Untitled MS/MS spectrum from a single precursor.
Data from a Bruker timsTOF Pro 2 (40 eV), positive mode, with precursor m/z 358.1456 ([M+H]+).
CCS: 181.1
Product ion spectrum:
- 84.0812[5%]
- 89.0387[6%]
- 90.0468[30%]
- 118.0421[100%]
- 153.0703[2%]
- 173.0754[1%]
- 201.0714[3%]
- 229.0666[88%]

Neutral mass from [M+H]+: 358.1456 - 1.0073 = 357.1383 Da.
Elemental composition C20H20FNO4 (+1.9 ppm, RDBE 11), picked from 70 formulas within 10 ppm.
Here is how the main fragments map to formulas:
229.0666 C14H10FO2+, loss of C6H11NO2
201.0714 C13H10FO+, loss of C7H11NO3
90.0468 C7H6+, loss of C13H15FNO4
89.0387 C7H5+, loss of C13H16FNO4
84.0812 C5H10N+, loss of C15H11FO4; tetrahydropyridinium (piperidine type)
The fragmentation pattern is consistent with O=C(O)C1CCCCN1C(=O)c1cccc(COc2cccc(F)c2)c1, formula C20H20FNO4.
